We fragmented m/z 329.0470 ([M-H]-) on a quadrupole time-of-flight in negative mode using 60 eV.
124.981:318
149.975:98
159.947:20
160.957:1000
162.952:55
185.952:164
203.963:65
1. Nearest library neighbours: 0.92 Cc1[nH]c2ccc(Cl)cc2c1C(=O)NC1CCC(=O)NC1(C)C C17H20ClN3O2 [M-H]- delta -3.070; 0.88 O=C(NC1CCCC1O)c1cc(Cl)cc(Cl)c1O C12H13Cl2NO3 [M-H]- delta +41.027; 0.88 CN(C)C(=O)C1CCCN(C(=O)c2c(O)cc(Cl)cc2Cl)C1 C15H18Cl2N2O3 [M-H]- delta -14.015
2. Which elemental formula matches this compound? C14H16Cl2N2O3
3. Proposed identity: 3,4-dichloro-2-hydroxy-N-[3-oxo-3-(pyrrolidin-1-yl)propyl]benzamide
4. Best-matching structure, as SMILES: C(=O)(CCNC(=O)c1ccc(Cl)c(Cl)c1O)N1CCCC1
